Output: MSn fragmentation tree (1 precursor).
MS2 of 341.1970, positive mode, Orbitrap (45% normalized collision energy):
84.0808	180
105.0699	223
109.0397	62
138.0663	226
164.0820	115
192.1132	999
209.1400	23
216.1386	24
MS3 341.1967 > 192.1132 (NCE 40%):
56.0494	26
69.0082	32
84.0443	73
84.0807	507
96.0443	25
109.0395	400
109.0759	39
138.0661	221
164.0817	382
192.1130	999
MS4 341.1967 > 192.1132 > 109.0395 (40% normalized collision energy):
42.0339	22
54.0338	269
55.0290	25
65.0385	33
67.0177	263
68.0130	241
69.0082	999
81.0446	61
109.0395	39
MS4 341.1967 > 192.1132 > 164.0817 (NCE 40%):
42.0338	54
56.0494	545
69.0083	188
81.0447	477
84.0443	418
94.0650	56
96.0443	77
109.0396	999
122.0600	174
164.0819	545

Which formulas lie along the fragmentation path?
C19H25N4O2+ -(C9H11NO)-> C10H14N3O+ -(C5H9N)-> C5H5N2O+
C19H25N4O2+ -(C9H11NO)-> C10H14N3O+ -(C2H4)-> C8H10N3O+
Adduct	[M+H]+
Formula	C19H24N4O2
Smiles	Cc1ccc(CC(=O)NC2CCCN(c3nc(C)cc(=O)[nH]3)C2)cc1
